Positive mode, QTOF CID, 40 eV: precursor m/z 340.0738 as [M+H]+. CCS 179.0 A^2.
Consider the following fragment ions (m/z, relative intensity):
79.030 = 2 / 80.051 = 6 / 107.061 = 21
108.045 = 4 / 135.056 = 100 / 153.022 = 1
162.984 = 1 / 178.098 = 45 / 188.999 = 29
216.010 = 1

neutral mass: 339.0654
precursor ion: C14H16Cl2N5O+
fragments: 188.999 C7H7Cl2N2+, 178.098 C9H12N3O+, 135.056 C7H7N2O+, 107.061 C6H7N2+
formula: C14H15Cl2N5O
rdbe: 9
groups: amide; aniline nitrogen; pyridine; pyrimidine; aryl chloride
name: N-{2-[(3,5-dichloropyridin-2-yl)amino]ethyl}-4-ethylpyrimidine-5-carboxamide
smiles: CCc1ncncc1C(=O)NCCNc1ncc(Cl)cc1Cl
